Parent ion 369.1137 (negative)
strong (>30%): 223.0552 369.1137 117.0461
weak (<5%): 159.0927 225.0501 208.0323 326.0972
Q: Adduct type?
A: [M-H]-
Q: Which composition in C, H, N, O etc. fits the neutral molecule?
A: C17H18N6O2S
Q: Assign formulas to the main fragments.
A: 223.0552 C10H11N2O2S-
Q: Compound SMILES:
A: O=S(N)(=O)c1ccc2c(c1)CC(C)N2Cc1nnnn1-c1ccccc1
Q: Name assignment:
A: 2-methyl-1-[(1-phenyl-1H-1,2,3,4-tetrazol-5-yl)methyl]-2,3-dihydro-1H-indole-5-sulfonamide
Q: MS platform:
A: Bruker timsTOF Pro 2
Q: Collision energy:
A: 20 eV
Q: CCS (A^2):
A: 181.1
